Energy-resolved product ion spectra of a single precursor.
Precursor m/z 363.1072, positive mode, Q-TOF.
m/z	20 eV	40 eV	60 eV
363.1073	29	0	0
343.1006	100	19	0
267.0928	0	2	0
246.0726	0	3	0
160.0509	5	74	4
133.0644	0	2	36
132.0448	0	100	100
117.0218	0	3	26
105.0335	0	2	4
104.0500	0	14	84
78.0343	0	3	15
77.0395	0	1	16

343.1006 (C17H13F2N4O2+) is most intense at low collision energy but is overtaken by 132.0448 (C8H6NO+) at high collision energy.
What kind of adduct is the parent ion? [M+H]+
Q: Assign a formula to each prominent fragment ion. 343.1006 C17H13F2N4O2+; 160.0509 C8H6N3O+; 132.0448 C8H6NO+; 104.0500 C7H6N+
Elemental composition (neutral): C17H13F3N4O2
Any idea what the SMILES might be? Cn1nnc2cc(C(=O)N3CCOc4ccc(C(F)(F)F)cc43)ccc21
